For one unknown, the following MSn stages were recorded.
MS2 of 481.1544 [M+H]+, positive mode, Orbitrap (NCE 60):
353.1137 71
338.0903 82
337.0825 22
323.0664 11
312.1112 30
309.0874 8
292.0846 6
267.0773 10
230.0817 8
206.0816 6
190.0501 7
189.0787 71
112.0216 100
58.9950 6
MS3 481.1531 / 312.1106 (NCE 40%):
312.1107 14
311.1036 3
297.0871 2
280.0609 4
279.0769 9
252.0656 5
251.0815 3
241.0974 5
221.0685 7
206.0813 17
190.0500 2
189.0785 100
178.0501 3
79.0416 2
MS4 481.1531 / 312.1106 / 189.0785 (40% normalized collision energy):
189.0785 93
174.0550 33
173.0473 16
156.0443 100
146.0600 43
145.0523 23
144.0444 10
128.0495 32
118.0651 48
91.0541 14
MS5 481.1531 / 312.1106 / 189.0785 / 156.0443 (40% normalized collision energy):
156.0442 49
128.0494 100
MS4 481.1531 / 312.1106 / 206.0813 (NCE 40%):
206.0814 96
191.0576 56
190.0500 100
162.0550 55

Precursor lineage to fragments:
C24H25N4O5S+, minus C7H9N2OS gives C17H16N2O4+, minus C6H5NO2 gives C11H11NO2+, minus CH5O gives C10H6NO+
C24H25N4O5S+, minus C7H9N2OS gives C17H16N2O4+, minus C6H4NO gives C11H12NO3+
What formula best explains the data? C24H24N4O5S
To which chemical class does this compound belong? Ethers
Deduced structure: COc1cc(Oc2ccnc3cc(OC)c(OC)cc23)ccc1NC(=O)NC(C)c1nccs1
